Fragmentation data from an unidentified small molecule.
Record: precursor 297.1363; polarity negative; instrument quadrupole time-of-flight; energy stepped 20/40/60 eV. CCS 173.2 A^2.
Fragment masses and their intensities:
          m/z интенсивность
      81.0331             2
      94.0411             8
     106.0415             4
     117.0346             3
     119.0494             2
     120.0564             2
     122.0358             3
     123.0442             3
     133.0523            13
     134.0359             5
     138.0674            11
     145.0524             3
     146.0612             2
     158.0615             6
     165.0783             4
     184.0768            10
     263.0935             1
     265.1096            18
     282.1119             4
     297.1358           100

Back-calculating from [M-H]-, 297.1363 + 1.0073 yields a neutral mass of 298.1436 Da.
At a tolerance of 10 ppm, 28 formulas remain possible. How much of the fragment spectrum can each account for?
C16H18N4O2 +2.0 ppm, 99%
C14H23N2O3P -3.5 ppm, 90%
C9H15FN10O +7.2 ppm, 99%
Candidate C16H18N4O2 preferred (+2.0 ppm, RDBE 10); candidates such as C9H15FN10O achieve the same coverage only with more heteroatom kinds.
Diagnostic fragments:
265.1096 C15H13N4O-, loss of methanol (CH4O)
184.0768 C12H10NO-, loss of C4H7N3O
138.0674 C6H8N3O-, loss of C10H9NO
133.0523 C6H5N4-, loss of C10H12O2
94.0411 C4H4N3-, loss of C12H13NO2
Cleavage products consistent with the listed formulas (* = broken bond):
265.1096 *C1CC(c2ncn[nH]2)N(Cc2coc3ccccc23)C1
138.0674 *C(CC(*)c1ncn[nH]1)OC
133.0523 *C1CC(c2ncn[nH]2)N(*)C1
94.0411 *CC(*)c1ncn[nH]1
Best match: n1cn[nH]c1C1CC(OC)CN1Cc1coc2ccccc12 [C16H18N4O2]
